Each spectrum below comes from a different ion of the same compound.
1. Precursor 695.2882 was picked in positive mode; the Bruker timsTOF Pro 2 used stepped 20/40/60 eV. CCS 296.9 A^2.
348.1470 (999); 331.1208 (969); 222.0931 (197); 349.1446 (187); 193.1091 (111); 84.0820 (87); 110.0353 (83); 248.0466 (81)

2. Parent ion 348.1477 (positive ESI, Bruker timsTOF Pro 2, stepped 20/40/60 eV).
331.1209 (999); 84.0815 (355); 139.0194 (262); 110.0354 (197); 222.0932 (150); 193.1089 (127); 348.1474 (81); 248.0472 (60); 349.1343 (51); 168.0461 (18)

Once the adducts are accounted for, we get 347.1405 from 695.2882 as [2M+H]+; 347.1404 from 348.1477 as [M+H]+.
Formula: C16H18FN5O3
Fragments: from the [M+H]+ precursor, 331.1209 C16H16FN4O3+, 222.0932 C12H13FNO2+, 139.0194 C7H4FO2+, 110.0354 C4H4N3O+, 84.0815 C5H10N+
Smiles: NC(=O)c1ncn(C2CCN(C(=O)c3c(O)cccc3F)CC2)c1N
Name: 5-amino-1-[1-(2-fluoro-6-hydroxybenzoyl)piperidin-4-yl]-1H-imidazole-4-carboxamide
